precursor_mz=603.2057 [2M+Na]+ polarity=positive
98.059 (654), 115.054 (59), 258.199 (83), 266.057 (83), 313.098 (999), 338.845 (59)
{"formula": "C15H18N2O2S", "fragments": "98.059 C3H9NNaO+", "rdbe": "8", "groups": "amide, alcohol, thioether, benzene ring, indole", "smiles": "c1c(C(=O)NCC2(O)CCSCC2)[nH]c2ccccc12", "instrument": "Bruker timsTOF Pro 2", "collision_energy": "40 eV", "ccs": "238.1"}
